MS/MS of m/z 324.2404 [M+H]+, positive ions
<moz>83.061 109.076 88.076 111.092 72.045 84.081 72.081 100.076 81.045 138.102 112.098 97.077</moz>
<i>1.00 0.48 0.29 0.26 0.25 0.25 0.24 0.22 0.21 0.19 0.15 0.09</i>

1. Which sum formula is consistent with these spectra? C16H29N5O2
2. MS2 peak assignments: 111.092 C6H11N2+; 109.076 C6H9N2+; 88.076 C4H10NO+; 83.061 C4H7N2+; 72.045 C3H6NO+
3. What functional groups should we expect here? amide, secondary amine, tertiary amine, morpholine, pyrazole
4. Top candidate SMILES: Cc1cnn(CCNCC(=O)NCC(C)(C)N2CCOCC2)c1
5. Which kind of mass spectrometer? Bruker timsTOF Pro 2
6. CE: 60 eV
7. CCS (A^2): 177.6
